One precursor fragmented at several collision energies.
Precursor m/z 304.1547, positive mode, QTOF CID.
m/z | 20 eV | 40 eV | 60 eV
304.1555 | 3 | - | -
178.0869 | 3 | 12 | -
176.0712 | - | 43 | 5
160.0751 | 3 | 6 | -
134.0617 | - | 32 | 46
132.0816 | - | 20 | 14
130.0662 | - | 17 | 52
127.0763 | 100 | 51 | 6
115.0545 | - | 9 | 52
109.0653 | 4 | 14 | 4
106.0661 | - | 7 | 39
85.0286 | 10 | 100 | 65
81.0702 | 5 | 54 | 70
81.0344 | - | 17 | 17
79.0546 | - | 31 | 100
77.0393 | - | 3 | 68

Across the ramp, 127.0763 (C7H11O2+) is the base peak at the low end and 79.0546 (C6H7+) at the high end.
What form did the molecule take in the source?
[M+H]+
Which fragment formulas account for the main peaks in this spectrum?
178.0869 C10H12NO2+, 176.0712 C10H10NO2+, 134.0617 C8H8NO+, 132.0816 C9H10N+, 130.0662 C9H8N+, 127.0763 C7H11O2+, 115.0545 C9H7+, 109.0653 C7H9O+
So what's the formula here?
C17H21NO4
Best-matching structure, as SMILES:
O=C(CCC1CCCO1)Nc1ccc(C2CC2C(=O)O)cc1
